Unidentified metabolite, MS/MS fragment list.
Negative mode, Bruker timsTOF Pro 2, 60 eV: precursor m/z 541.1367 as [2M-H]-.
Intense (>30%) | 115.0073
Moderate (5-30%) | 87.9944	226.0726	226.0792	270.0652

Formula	C11H14ClN3O3
Smiles	Cn1ncc(Cl)c1C(=O)N1CCCC(C(=O)O)C1
